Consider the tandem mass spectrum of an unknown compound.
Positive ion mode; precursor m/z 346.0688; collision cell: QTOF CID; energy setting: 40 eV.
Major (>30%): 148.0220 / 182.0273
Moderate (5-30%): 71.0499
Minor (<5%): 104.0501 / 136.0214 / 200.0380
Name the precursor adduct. [M+H]+
What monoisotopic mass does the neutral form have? 345.0606
Annotate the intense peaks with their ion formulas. 182.0273 C8H8NO2S+, 148.0220 C8H6NS+, 71.0499 C4H7O+
From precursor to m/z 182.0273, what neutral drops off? C8H8N2S
Write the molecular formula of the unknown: C16H15N3O2S2
Number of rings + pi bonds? 11
Detected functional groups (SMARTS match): amide; benzene ring; thiazole
Please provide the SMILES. O=C(NCc1nc2ccccc2s1)c1csc(C2CCCO2)n1
Compound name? N-[(1,3-benzothiazol-2-yl)methyl]-2-(oxolan-2-yl)-1,3-thiazole-4-carboxamide
